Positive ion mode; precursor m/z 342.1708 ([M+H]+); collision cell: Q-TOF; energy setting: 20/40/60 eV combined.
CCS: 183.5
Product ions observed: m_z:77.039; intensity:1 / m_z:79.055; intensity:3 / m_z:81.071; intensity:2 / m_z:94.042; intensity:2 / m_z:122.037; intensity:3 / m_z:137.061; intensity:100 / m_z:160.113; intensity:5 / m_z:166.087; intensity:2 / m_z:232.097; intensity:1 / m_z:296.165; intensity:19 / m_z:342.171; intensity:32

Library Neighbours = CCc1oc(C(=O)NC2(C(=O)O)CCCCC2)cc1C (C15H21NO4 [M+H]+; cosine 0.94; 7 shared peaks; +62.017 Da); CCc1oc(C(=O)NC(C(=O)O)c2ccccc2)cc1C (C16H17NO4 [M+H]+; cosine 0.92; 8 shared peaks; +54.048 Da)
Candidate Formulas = C20H23NO4 (+2.4 ppm), C11H22F3N7S (+7.5 ppm), C15H21F2N5O2 (-8.2 ppm); 40 CHNOPSFCl formulas within 10 ppm
Formula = C20H23NO4
Fragments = 296.165 C19H22NO2+; 160.113 C11H14N+; 137.061 C8H9O2+
Smiles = CCc1cc(C)c(C(=O)N2CCC(C(=O)O)(c3ccccc3)CC2)o1
